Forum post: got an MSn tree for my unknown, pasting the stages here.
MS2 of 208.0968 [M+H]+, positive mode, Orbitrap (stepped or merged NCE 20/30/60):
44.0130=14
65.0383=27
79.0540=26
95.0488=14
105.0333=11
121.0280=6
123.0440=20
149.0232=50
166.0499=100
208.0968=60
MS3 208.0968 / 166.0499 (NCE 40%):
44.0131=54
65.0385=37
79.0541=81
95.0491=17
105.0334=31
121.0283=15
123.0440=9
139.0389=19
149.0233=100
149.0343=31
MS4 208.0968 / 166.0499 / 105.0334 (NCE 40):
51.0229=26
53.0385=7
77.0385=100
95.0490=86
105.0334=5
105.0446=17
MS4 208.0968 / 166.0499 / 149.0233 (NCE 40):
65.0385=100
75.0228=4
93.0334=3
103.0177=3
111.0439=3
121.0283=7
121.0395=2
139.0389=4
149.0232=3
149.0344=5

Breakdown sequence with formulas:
C11H14NO3+, minus C3H6 gives C8H8NO3+, minus CH3NO2 gives C7H5O+
C11H14NO3+, minus C3H6 gives C8H8NO3+, minus H3N gives C8H5O3+
Q: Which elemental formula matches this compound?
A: C11H13NO3
Q: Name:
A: N-Isopropylterephthalamic acid
Q: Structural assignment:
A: CC(C)NC(=O)c1ccc(C(=O)O)cc1
